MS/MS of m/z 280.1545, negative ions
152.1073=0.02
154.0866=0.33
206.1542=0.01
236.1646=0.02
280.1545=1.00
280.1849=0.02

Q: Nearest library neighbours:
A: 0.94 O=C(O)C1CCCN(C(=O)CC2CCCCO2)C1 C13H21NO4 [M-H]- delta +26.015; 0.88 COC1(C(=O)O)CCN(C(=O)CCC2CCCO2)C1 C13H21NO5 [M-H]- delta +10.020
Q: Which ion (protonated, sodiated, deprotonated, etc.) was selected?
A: [M-H]-
Q: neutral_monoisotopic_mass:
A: 281.1627
Q: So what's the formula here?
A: C15H23NO4
Q: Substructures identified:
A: carboxylic acid; amide; piperidine
Q: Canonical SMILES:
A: O=C(O)C1CC12CCN(C(=O)CCC1CCCO1)CC2
Q: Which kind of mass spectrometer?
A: Orbitrap ID-X
Q: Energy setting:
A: 20% (normalized)
